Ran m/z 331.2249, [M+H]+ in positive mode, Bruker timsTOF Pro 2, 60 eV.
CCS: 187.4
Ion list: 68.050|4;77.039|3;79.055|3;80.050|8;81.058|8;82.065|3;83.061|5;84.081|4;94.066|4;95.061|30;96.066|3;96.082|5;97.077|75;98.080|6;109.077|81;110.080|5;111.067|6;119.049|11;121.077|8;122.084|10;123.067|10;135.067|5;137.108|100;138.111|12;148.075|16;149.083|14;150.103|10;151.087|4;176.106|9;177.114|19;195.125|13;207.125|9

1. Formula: C17H26N6O
2. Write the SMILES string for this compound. CC(C)c1nn(C)cc1CNc1cc(N2CCCC2CO)ncn1
